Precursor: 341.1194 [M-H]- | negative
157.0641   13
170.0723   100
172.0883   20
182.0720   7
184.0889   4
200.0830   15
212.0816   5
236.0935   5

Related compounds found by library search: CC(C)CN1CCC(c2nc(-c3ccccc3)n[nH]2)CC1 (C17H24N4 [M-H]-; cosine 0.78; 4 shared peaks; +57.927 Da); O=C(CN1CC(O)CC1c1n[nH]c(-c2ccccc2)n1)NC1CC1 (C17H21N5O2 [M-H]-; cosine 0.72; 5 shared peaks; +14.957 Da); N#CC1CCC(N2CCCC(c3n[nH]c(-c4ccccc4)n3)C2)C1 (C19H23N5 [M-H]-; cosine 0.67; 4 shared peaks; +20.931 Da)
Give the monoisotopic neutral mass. 342.1263
Formula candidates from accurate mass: C16H18N6OS (+1.2 ppm), C21H20F2S (+3.8 ppm), C17H19N4O2P (+6.2 ppm); 71 CHNOPSFCl formulas within 10 ppm
Which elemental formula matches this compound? C16H18N6OS
In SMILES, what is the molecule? CCc1nsc(N2CC(O)CC2c2n[nH]c(-c3ccccc3)n2)n1
Assigned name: (3R,5S)-1-(3-ethyl-1,2,4-thiadiazol-5-yl)-5-(5-phenyl-1H-1,2,4-triazol-3-yl)pyrrolidin-3-ol
Instrument: Bruker timsTOF Pro 2
Energy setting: 40 eV
Collision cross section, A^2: 206.4
